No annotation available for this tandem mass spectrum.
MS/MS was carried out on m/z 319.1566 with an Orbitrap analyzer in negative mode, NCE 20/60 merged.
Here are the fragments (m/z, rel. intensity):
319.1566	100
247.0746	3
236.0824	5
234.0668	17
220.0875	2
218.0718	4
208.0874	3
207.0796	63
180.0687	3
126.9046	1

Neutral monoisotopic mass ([M-H]-): 319.1566 + 1.0073 = 320.1639 Da
Got 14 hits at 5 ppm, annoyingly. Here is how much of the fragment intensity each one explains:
C19H20N4O +0.5 ppm, 99%
C9H18F2N10O +1.8 ppm, 37%
C11H24N6O3S +2.6 ppm, 72%
C14H20F4N4 +4.6 ppm, 62%
The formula C19H20N4O best accounts for the observed fragments, at +0.5 ppm and RDBE 12.
Taking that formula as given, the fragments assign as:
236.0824 C14H10N3O-, loss of C5H9N
234.0668 C14H8N3O-, loss of C5H11N
218.0718 C14H8N3-, loss of C5H11NO
208.0874 C13H10N3-, loss of C6H9NO
207.0796 C13H9N3-, loss of C6H10NO
Putative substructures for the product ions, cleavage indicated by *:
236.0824 *C(=O)Nc1ccc(-c2nc3ccccc3[nH]2)cc1
234.0668 *C(=O)Nc1ccc(-c2nc3ccccc3[nH]2)cc1
208.0874 *Nc1ccc(-c2nc3ccccc3[nH]2)cc1
207.0796 *Nc1ccc(-c2nc3ccccc3[nH]2)cc1
Result: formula C19H20N4O, SMILES CN1CCCC1C(=O)Nc1ccc(-c2nc3ccccc3[nH]2)cc1
